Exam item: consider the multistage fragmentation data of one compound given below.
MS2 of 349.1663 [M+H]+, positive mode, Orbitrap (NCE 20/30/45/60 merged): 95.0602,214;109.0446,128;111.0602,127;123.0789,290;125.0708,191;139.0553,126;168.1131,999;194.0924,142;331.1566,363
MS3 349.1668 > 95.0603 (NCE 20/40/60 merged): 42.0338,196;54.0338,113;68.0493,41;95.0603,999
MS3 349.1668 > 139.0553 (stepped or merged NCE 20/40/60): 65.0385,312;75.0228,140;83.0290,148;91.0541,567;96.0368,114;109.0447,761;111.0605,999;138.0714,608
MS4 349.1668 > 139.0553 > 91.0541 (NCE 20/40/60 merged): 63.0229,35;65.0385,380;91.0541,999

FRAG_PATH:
C17H22FN4O3+ -(C12H15FN2O3)-> C5H7N2+
C17H22FN4O3+ -(C9H14N4O2)-> C8H8FO+ -(CHFO)-> C7H7+
State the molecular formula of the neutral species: C17H21FN4O3
Proposed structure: Cn1cc(C2CN(C(=O)NCc3ccc(CO)c(F)c3)CCO2)cn1
